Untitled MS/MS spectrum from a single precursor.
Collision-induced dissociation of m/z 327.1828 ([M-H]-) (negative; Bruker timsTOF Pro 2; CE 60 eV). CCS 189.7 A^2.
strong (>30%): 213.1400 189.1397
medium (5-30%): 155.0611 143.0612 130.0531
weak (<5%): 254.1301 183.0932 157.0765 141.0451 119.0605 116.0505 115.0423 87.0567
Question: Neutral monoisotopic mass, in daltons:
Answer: 328.1899
Question: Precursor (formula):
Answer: C18H23N4O2-
Question: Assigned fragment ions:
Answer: 189.1397 C12H17N2-, 130.0531 C8H6N2-
Question: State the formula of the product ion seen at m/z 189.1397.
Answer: C12H17N2-
Question: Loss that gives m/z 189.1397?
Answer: C6H6N2O2
Question: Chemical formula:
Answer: C18H24N4O2
Question: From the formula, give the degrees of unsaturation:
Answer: 9
Question: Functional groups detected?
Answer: aniline nitrogen; benzene ring; piperidine; pyrimidine
Question: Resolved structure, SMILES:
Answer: CC1CCN(c2cccc(Nc3cc(=O)n(C)c(=O)n3C)c2)CC1
